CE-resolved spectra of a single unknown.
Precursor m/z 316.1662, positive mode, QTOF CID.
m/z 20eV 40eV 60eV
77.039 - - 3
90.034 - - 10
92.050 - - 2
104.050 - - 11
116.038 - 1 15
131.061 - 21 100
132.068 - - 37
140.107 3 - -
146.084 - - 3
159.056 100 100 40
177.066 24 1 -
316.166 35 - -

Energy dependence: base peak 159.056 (C9H7N2O+) at low CE -> 131.061 (C8H7N2+) at high CE.
Question: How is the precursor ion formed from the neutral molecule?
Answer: [M+NH4]+
Question: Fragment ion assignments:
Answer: 177.066 C9H9N2O2+; 159.056 C9H7N2O+; 132.068 C8H8N2+; 131.061 C8H7N2+; 116.038 C7H4N2+; 104.050 C7H6N+
Question: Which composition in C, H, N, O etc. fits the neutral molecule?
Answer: C17H18N2O3
Question: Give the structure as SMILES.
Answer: O=C1OCCN1c1ccc(CNCc2cccc(O)c2)cc1
Question: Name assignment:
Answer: 3-[4-({[(3-hydroxyphenyl)methyl]amino}methyl)phenyl]-1,3-oxazolidin-2-one
